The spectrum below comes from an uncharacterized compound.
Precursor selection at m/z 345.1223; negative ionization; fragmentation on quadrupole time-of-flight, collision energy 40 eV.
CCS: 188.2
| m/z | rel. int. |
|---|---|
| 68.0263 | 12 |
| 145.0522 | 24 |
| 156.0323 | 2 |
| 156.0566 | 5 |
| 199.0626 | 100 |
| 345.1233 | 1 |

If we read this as [M-H]-, the neutral should be 345.1223 + 1.0073 = 346.1296 Da.
Mass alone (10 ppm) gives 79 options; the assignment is C17H14N8O, error +1.5 ppm, RDBE 15.
Reading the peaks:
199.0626 C10H7N4O-, loss of C7H6N4
156.0566 C9H6N3-, loss of C8H7N5O
145.0522 C7H5N4-, loss of C10H8N4O
68.0263 C2H2N3-, loss of C15H11N5O
Which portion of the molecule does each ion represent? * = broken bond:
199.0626 *C(=O)Nc1cccc(-c2n[nH]c(C)n2)c1
156.0566 *c1cccc(-c2n[nH]c(C)n2)c1
145.0522 *c1ccnc(-n2cncn2)c1
68.0263 *n1cncn1
Solution: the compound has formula C17H14N8O and SMILES c1c(NC(=O)c2ccnc(-n3cncn3)c2)cccc1-c1n[nH]c(C)n1.
